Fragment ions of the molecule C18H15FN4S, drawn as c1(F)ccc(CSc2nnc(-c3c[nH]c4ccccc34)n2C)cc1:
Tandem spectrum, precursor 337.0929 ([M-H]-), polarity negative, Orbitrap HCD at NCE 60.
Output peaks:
W (≤ 5 %) | 173.0174
M (5–30 %) | 127.0424	227.0397 [C11H7N4S-]
S (> 30 %) | 57.9752	141.0455	228.0476 [C11H8N4S-]
